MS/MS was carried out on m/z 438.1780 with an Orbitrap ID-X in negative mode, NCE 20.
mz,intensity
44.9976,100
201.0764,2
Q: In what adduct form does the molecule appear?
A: [M+HCOO]-
Q: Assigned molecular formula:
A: C21H23N5O3
Q: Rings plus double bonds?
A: 13
Q: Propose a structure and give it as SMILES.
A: n1cccc(-c2nn(CCNC(=O)C(C)Oc3ccccc3)c(=O)n2C2CC2)c1
